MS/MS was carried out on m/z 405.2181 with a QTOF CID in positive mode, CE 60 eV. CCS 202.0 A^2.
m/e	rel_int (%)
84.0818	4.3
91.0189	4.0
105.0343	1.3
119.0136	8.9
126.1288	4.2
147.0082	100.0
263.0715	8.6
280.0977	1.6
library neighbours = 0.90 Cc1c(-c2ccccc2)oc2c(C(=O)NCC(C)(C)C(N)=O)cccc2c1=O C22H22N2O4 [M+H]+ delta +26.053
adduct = [M+H]+
formula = C25H28N2O3
precursor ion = C25H29N2O3+
fragments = 263.0715 C17H11O3+; 126.1288 C8H16N+; 84.0818 C5H10N+
rdbe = 13
smiles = Cc1c(-c2ccccc2)oc2c(C(=O)NC3CCN(C(C)C)CC3)cccc2c1=O
